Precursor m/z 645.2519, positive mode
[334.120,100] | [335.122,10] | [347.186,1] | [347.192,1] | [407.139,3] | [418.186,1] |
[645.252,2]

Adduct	[2M+Na]+
Formula	C14H21N3O3S
Instrument	Bruker timsTOF Pro 2
Collision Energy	20 eV
Ccs	246.3
